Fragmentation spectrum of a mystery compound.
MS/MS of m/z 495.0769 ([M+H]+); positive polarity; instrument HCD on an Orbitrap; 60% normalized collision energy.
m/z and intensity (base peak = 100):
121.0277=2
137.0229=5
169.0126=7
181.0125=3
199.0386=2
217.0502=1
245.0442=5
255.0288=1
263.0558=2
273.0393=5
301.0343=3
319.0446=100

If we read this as [M+H]+, the neutral should be 495.0769 - 1.0073 = 494.0696 Da.
Filtering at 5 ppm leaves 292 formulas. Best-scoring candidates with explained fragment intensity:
C23H15FN4O6S 0.0 ppm, 100%
C21H18O14 -0.1 ppm, 100%
C17H14F4N4O9 -0.1 ppm, 100%
C15H11FN10O9 +0.4 ppm, 100%
C21H9F3N8O4 -0.5 ppm, 100%
Result: C21H18O14 (-0.1 ppm, RDBE 13). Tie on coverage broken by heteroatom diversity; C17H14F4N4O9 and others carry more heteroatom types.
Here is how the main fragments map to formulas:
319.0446 C15H11O8+, loss of an anhydro-hexuronic acid (C6H8O6)
301.0343 C15H9O7+, loss of C6H10O7
273.0393 C14H9O6+, loss of C7H10O8
Which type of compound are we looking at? Phenylpropanoids and polyketides > Flavonoids
Output: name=Hibifolin; formula=C21H18O14; smiles=c1(-c2oc3c(OC4OC(C(=O)O)C(O)C(O)C4O)c(O)cc(O)c3c(=O)c2O)ccc(O)c(O)c1
